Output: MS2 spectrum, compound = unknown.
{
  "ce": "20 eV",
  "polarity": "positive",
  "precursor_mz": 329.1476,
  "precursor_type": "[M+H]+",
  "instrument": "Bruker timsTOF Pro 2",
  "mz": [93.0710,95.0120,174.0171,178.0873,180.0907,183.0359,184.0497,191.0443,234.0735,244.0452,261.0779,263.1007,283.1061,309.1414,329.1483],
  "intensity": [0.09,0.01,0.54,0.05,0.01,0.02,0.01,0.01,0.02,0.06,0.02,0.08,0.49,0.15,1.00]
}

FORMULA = C16H19F3N2O2
SMILES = CCOC1CC2(CCN(C(=O)c3cccnc3C(F)(F)F)C2)C1
